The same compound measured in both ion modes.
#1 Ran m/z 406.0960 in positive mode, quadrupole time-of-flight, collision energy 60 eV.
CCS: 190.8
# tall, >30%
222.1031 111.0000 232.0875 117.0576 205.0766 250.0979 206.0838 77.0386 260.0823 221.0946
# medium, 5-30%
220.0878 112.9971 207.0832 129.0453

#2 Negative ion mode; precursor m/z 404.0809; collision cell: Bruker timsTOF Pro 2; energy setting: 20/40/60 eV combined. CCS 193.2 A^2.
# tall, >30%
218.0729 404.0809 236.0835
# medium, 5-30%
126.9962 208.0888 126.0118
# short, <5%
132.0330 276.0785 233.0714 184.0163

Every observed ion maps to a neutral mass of 405.0887 from 406.0960 as [M+H]+; 405.0882 from 404.0809 as [M-H]-.
Q: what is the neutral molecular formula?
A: C22H16ClN3O3
Q: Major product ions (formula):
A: from the [M-H]- precursor, 236.0835 C14H10N3O-; 218.0729 C14H8N3-; 208.0888 C13H10N3-; 126.9962 C6H4ClO-
Q: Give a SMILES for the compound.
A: [nH]1c(=O)c(-c2ccccc2NC(=O)COc2ccccc2Cl)nc2ccccc12
Q: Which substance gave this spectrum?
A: 2-(2-chlorophenoxy)-N-[2-(3-oxo-3,4-dihydroquinoxalin-2-yl)phenyl]acetamide
